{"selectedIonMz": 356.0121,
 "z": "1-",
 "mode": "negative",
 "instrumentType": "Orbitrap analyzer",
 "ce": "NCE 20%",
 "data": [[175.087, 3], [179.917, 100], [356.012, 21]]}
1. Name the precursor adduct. [M-H]-
2. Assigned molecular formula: C15H14Cl3N3O
3. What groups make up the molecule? amide, pyridine, aryl chloride
4. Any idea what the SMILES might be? Cc1ccnc(C(C)C)c1NC(=O)c1cc(Cl)c(Cl)nc1Cl
